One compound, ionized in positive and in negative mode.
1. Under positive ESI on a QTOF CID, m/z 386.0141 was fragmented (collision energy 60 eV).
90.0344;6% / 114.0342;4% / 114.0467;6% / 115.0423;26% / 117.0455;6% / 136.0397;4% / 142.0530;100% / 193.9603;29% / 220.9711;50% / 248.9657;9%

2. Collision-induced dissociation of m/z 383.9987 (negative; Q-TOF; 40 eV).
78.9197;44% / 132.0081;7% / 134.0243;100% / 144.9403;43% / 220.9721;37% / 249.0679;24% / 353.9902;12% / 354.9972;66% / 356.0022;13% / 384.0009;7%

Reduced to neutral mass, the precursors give 385.0068 from 386.0141 as [M+H]+; 385.0060 from 383.9987 as [M-H]-.
{"formula": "C17H12BrN3O3", "fragments": "from the [M-H]- precursor, 354.9972 C16H10BrN3O2-; 220.9721 C9H6BrN2-; 144.9403 C3H2BrN2-; 134.0243 C7H4NO2-; 78.9197 Br-", "smiles": "O=C(Nc1ccc2c(c1)OCO2)c1cccc(-n2cc(Br)cn2)c1", "name": "N-(1,3-dioxaindan-5-yl)-3-(4-bromo-1H-pyrazol-1-yl)benzamide"}
